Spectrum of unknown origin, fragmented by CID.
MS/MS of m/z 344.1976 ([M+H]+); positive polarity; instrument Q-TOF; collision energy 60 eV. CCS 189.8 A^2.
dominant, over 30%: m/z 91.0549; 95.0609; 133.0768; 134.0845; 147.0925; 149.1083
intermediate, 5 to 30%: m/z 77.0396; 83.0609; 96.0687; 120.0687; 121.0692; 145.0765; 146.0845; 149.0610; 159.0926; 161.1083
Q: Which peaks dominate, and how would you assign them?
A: 149.1083 C9H13N2+; 147.0925 C9H11N2+; 134.0845 C8H10N2+; 133.0768 C8H9N2+; 91.0549 C7H7+
Q: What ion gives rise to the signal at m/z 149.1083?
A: C9H13N2+
Q: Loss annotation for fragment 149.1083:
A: C10H13NO3
Q: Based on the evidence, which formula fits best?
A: C19H25N3O3
Q: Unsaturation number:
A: 9
Q: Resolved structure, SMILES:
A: O(C)c1cc(C(=O)NC(c2nccn2C)C2CCOCC2)ccc1C
